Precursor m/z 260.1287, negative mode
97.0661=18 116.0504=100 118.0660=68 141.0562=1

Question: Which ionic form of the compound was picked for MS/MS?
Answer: [M-H]-
Question: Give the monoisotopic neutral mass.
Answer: 261.1365
Question: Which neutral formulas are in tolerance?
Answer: C10H20ClN5O (+1.3 ppm), C9H20N5O2P (+2.0 ppm), C15H19NO3 (-2.0 ppm), C8H16FN7O2 (+3.9 ppm), C13H18F3NO (+7.4 ppm); 10 CHNOPSFCl formulas within 10 ppm
Question: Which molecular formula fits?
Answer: C15H19NO3
Question: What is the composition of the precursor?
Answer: C15H18NO3-
Question: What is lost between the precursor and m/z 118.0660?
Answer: C7H10O3
Question: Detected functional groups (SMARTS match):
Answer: carboxylic acid; amide; benzene ring
Question: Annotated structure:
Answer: CC(C)(CC(=O)O)CC(=O)N1CCc2ccccc21
Question: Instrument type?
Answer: Bruker timsTOF Pro 2
Question: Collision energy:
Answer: 40 eV
Question: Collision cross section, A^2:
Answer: 165.0
